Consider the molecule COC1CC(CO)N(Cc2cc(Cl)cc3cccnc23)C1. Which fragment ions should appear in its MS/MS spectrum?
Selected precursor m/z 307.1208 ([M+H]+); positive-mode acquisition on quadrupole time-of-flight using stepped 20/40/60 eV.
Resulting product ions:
114.0468 [40] / 114.0917 [38] C6H12NO+ / 140.0500 [72] C10H6N+ / 141.0578 [705] C10H7N+ / 176.0267 [999] C10H7ClN+ / 307.1217 [694] C16H20ClN2O2+
CCS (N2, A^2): 165.9
